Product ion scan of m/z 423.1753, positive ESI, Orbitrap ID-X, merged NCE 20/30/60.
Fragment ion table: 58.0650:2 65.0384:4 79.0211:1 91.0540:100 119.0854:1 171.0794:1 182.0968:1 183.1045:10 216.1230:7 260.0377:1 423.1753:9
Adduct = [M+H]+
Candidate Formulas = C21H24F6O2 (-0.1 ppm), C11H25F3N8O4S (+2.1 ppm), C20H26N2O8 (-2.1 ppm), C24H26N2O3S (+3.8 ppm); 88 CHNOPSFCl formulas within 5 ppm
Formula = C24H26N2O3S
Fragments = 91.0540 C7H7+; 65.0384 C5H5+
Groups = amide; aniline nitrogen; sulfonamide; benzene ring
Smiles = CCCCN(Cc1ccccc1)C(=O)c1ccc(S(=O)(=O)Nc2ccccc2)cc1
